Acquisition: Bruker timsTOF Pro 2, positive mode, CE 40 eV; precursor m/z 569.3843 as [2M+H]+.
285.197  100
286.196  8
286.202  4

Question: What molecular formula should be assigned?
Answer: C18H24N2O
Question: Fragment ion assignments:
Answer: 285.197 C18H25N2O+
